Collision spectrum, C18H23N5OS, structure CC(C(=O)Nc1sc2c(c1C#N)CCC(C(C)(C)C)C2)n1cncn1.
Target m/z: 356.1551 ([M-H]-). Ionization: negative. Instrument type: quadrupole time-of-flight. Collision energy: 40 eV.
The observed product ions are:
68.0262:63[C2H2N3-] 149.0254:92 174.0256:23[C9H6N2S-] 203.0288:21[C10H7N2OS-] 206.1006:176[C12H16NS-] 232.1044:134[C13H16N2S-] 272.0618:268[C12H10N5OS-] 287.1231:306[C16H19N2OS-] 298.0775:50[C14H12N5OS-] 356.1548:999[C18H22N5OS-]
Collision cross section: 194.8
